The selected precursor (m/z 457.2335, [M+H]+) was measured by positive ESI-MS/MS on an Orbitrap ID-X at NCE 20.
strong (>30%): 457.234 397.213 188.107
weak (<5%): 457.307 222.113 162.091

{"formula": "C25H32N2O6", "smiles": "CCC12C=CCN3CCC4(c5ccc(OC)cc5N(C)C4C(O)(C(=O)OC)C1OC(C)=O)C32", "name": "Vindoline", "main_family": "Apocynaceae"}
